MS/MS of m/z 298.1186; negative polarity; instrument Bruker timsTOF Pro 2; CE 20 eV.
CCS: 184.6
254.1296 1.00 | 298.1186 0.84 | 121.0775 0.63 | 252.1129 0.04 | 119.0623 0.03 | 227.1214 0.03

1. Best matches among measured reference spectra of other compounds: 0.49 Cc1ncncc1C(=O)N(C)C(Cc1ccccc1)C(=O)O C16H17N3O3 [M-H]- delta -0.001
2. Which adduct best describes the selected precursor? [M-H]-
3. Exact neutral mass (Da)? 299.1270
4. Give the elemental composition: C16H17N3O3
5. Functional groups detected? carboxylic acid, amide, benzene ring, pyrazole
6. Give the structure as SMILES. Cc1ccc(NC(=O)c2cnn3c2CCCC3)cc1C(=O)O
